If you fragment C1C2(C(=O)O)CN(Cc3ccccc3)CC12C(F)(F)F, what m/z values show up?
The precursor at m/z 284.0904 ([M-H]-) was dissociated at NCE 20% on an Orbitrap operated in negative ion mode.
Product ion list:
81.014 3
101.020 55 C5H3F2-
119.031 6 C5H5F2O-
121.026 100 C5H4F3-
139.037 5 C5H6F3O-
284.090 58 C14H13F3NO2-
